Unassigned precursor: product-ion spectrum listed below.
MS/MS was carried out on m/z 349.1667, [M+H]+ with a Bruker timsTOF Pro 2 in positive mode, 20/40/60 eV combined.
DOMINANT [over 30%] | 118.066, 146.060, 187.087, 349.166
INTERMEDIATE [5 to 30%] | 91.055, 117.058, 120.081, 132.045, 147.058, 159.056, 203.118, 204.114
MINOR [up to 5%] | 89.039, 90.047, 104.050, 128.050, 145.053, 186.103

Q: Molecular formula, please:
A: C20H20N4O2
Q: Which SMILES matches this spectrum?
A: CC(Cn1ncc2ccccc2c1=O)NC(=O)C1CC1c1ccncc1
